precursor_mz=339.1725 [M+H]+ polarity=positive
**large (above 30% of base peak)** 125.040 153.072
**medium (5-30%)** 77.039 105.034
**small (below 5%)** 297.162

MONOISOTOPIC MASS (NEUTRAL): 338.1642. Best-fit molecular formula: C17H23FN2O4. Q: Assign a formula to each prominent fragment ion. 153.072 C9H10FO+, 125.040 C7H6FO+, 105.034 C7H5O+. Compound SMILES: CCOc1ccc(CNC(=O)C2(O)CCCN(C(C)=O)C2)cc1F. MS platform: Bruker timsTOF Pro 2. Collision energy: 20/40/60 eV combined. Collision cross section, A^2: 184.0.
